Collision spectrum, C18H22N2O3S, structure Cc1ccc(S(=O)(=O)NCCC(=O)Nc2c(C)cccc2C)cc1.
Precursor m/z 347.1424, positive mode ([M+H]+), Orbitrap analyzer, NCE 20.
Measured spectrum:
- High: 184.043 [C8H10NO2S+]
- Mid: 122.096 [C8H12N+] / 155.016 [C7H7O2S+] / 347.142 [C18H23N2O3S+]
- Low: 244.064 / 226.053 [C10H12NO3S+] / 139.021 [C7H7OS+] / 329.132 [C18H21N2O2S+]
